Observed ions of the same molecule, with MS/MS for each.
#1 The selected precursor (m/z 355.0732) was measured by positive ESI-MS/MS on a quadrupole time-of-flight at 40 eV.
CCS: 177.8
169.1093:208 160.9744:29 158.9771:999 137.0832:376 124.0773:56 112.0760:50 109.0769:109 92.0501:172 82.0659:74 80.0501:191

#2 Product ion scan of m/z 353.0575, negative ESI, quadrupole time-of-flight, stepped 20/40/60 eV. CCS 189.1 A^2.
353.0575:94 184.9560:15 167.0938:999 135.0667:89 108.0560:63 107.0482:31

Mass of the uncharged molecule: 354.0659 from 355.0732 as [M+H]+; 354.0648 from 353.0575 as [M-H]-.
1. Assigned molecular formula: C15H16Cl2N4O2
2. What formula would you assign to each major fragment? from the [M-H]- precursor, 167.0938 C7H11N4O-, 135.0667 C6H7N4-, 108.0560 C5H6N3-
3. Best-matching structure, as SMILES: COC1CN(C(=O)Cc2cccc(Cl)c2Cl)CC1c1c[nH]nn1
